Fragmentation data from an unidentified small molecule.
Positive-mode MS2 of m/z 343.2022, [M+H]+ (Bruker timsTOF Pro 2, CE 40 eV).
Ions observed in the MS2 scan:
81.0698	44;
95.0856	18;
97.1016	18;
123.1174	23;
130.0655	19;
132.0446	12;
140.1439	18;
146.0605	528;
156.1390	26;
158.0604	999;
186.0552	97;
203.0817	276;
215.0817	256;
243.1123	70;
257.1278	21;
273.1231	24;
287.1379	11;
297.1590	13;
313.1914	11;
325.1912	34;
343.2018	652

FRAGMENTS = 203.0817 C11H11N2O2+, 158.0604 C10H8NO+, 146.0605 C9H8NO+
FORMULA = C20H26N2O3
SMILES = CC(C)(C)C1OCCC1CNC(=O)Cn1ccc(=O)c2ccccc21
